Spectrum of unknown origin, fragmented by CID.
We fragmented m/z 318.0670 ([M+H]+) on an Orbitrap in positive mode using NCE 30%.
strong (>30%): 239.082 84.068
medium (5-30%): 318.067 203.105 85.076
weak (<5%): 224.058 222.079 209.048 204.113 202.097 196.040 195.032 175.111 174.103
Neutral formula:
C12H16ClN3O3S
What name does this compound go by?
Dabuzalgron
What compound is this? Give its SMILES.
Cc1c(OCC2=NCCN2)ccc(Cl)c1NS(C)(=O)=O
